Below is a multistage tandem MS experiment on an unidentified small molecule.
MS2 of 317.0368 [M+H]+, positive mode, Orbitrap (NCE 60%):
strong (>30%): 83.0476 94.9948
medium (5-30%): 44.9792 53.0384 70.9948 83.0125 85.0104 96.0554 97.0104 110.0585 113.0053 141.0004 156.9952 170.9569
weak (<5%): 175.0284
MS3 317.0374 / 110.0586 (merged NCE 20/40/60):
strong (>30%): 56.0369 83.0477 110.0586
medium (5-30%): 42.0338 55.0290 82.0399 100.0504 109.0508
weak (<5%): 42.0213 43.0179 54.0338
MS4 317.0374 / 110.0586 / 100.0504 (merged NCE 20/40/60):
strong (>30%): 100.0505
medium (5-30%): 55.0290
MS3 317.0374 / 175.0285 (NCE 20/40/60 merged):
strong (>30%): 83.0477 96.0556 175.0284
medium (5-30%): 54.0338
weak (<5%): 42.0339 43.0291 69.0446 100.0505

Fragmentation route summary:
C10H13N4O4S2+, minus C6H7O4S2 gives C4H6N4+
C10H13N4O4S2+, minus C6H6O2S gives C4H7N4O2S+
formula: C10H12N4O4S2
smiles: Cc1cc(S(=O)(=O)NCCc2ncn[nH]2)sc1C(=O)O
